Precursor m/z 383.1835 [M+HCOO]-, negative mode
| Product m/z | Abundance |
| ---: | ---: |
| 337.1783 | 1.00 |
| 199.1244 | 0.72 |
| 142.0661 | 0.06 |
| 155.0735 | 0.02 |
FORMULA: C18H22N6O
FRAGMENTS: 337.1783 C18H21N6O-; 199.1244 C13H15N2-; 142.0661 C10H8N-
NEUTRAL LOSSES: CH2O2 (formic acid from the adduct) to 337.1783
SMILES: c1ccc2[nH]cc(C3CCN(C(=O)NCc4ncn(C)n4)CC3)c2c1
INSTRUMENT: Bruker timsTOF Pro 2
COLLISION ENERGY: stepped 20/40/60 eV
CCS: 189.6
